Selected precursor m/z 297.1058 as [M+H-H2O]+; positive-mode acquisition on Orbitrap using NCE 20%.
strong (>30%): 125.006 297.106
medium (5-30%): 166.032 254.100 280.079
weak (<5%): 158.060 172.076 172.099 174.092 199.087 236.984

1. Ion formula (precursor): C17H17N2OS+
2. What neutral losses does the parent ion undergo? H3N (ammonia) to 280.079
3. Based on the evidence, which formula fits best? C17H18N2O2S
4. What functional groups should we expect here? amide, alcohol, benzene ring, indole, thiophene
5. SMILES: Cc1csc(C(=O)NCC(O)c2cn(C)c3ccccc23)c1
